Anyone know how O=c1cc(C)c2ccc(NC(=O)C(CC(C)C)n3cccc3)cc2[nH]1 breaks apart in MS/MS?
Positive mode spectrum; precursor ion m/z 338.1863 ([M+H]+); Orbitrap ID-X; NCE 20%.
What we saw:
80.0489 4
136.1115 24
175.0861 4
338.1859 100
